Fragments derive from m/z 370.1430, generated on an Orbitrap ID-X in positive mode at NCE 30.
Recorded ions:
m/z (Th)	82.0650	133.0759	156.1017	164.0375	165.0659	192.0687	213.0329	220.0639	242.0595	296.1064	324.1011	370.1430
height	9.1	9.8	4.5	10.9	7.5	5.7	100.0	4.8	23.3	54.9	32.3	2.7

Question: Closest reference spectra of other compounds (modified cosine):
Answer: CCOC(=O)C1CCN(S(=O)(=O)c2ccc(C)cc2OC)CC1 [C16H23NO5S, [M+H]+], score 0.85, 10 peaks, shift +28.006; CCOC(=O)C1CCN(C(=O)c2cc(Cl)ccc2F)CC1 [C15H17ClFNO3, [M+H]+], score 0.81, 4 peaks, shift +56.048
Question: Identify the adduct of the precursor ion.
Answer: [M+H]+
Question: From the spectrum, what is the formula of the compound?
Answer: C16H23N3O5S
Question: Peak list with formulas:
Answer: 324.1011 C14H18N3O4S+; 296.1064 C13H18N3O3S+; 242.0595 C9H12N3O3S+; 213.0329 C8H9N2O3S+; 164.0375 C5H10NO3S+
Question: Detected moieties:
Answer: ester; lactam; sulfonamide; piperidine
Question: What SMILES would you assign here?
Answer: CCOC(=O)C1CCN(S(=O)(=O)c2cc3n(c2)CCCNC3=O)CC1
Question: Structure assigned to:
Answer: ETHYL 1-({1-OXO-1H,2H,3H,4H,5H-PYRROLO[1,2-A][1,4]DIAZEPIN-8-YL}SULFONYL)PIPERIDINE-4-CARBOXYLATE
